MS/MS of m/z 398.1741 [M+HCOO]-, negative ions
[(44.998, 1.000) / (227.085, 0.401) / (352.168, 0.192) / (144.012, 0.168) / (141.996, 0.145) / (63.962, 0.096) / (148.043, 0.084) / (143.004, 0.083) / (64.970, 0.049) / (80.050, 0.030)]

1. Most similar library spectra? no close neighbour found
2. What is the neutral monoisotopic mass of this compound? 353.1773
3. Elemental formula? C17H27N3O3S
4. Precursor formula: C18H28N3O5S-
5. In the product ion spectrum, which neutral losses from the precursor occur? CH2O2 (formic acid from the adduct) to 352.168
6. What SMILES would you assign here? C1CCCC(NC(=O)c2cc(S(=O)(=O)N3CCCCC3)cn2C)C1
7. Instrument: Orbitrap ID-X, MSn scans merged into one pseudo-MS2
8. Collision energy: stepped or merged NCE 15/20/40/60
